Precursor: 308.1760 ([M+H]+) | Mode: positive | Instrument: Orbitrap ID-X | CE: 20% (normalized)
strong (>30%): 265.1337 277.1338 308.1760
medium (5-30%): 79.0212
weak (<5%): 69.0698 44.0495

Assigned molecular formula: C19H21N3O. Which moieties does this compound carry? aldehyde; tertiary amine; benzene ring; imidazole. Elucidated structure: O=Cc1cnc2n1CCc1ccccc1C2=C1CCN(C)CC1. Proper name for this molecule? Alcaftadine.
